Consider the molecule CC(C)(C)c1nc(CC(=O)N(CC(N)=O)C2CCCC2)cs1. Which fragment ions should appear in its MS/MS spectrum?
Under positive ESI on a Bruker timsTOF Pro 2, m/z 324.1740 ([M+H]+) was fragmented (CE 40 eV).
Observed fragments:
75.055 49 C2H7N2O+
98.006 219 C4H4NS+
98.097 252 C6H12N+
112.022 26
143.118 56 C7H15N2O+
154.069 999 C8H12NS+
182.064 400 C9H12NOS+
211.090 42 C10H15N2OS+
Ion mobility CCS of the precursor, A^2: 176.3
